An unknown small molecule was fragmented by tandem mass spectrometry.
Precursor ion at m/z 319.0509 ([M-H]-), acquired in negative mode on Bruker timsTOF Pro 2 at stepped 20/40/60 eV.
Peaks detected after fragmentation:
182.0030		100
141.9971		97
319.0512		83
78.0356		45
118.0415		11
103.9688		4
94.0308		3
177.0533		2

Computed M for [M-H]-: 319.0509 + 1.0073 = 320.0582
Of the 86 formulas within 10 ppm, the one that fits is C13H12N4O4S (+0.8 ppm, RDBE 10).
Interpreting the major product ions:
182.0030 C6H4N3O2S-, loss of C7H7NO2
141.9971 C5H4NO2S-, loss of C8H7N3O2
118.0415 C6H4N3-, loss of C7H7NO4S
78.0356 C5H4N-, loss of C8H7N3O4S
Fragment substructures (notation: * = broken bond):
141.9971 *S(=O)(=O)c1cccnc1
78.0356 *c1cccnc1
Identification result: N-[5-(2,5-dimethylfuran-3-yl)-1,3,4-oxadiazol-2-yl]pyridine-3-sulfonamide (C13H12N4O4S) with SMILES Cc1cc(-c2nnc(NS(=O)(=O)c3cccnc3)o2)c(C)o1.
